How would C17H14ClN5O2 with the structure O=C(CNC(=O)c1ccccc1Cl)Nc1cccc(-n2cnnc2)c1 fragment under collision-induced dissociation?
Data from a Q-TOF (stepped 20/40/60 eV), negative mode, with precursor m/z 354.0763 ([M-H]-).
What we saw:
68.0261 10
132.0571 45
150.0117 18
158.0363 2
159.0679 100
194.0016 41
242.0689 22
354.0769 86
CCS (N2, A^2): 189.3
